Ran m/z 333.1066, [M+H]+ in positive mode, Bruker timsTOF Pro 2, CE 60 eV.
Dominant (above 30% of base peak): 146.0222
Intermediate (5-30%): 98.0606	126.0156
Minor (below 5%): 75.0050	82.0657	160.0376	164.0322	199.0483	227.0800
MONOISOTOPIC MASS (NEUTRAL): 332.0984
Formula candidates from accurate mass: C14H15F3N2O4 (+2.8 ppm), C12H12N8O4 (+3.5 ppm), C14H21O7P (-9.5 ppm); 79 CHNOPSFCl formulas within 10 ppm
Provide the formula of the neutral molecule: C14H15F3N2O4
Which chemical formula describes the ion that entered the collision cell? C14H16F3N2O4+
Suggested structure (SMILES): COCC1(C(=O)O)CCCN1C(=O)c1ccc(C(F)(F)F)cn1
